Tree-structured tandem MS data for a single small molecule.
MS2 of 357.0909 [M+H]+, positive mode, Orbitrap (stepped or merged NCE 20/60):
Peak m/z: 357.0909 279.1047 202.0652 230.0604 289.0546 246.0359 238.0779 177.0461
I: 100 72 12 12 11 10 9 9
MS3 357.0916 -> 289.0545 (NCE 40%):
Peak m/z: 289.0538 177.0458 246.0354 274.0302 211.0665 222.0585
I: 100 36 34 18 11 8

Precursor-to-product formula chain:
C18H15ClFN4O+ -(C3H4N2)-> C15H11ClFN2O+
Anyone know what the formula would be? C18H14ClFN4O
Structure, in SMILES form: COc1cc2c(cc1F)C(c1ccccc1Cl)=NC1=C(C)NNC1=N2
